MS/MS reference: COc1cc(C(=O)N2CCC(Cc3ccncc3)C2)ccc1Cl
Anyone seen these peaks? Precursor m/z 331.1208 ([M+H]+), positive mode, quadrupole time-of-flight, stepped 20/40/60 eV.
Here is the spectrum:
mz = np.array([77.040, 93.058, 111.001, 117.059, 118.066, 125.987, 130.066, 131.073, 132.081, 141.011, 144.082, 146.097, 154.990, 169.006, 238.063, 331.122])
intensity = np.array([3, 3, 4, 3, 4, 5, 6, 4, 3, 9, 5, 10, 2, 42, 2, 100])
Ion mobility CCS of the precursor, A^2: 184.1
